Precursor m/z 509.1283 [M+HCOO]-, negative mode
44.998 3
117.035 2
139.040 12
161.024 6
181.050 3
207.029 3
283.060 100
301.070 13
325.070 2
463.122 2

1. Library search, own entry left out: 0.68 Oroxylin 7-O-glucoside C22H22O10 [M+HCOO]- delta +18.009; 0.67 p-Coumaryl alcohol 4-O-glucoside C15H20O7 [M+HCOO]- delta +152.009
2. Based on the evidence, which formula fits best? C22H24O11
3. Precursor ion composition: C23H25O13-
4. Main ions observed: 301.070 C16H13O6-, 283.060 C16H11O5-, 139.040 C7H7O3-
5. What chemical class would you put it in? Carbohydrates and carbohydrate conjugates
6. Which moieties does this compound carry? phenol; alcohol; methoxy; glycoside; benzene ring
7. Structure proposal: COc1cc(O)c2c(=O)cc(C3(O)C=CC(OC4OC(CO)C(O)C(O)C4O)C=C3)oc2c1
8. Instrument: Orbitrap ID-X
9. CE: 20% (normalized)
